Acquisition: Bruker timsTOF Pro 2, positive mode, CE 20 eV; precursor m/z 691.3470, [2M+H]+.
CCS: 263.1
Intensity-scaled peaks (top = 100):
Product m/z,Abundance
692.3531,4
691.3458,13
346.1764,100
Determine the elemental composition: C18H23N3O4
Fragment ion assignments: 346.1764 C18H24N3O4+
RDBE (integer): 9
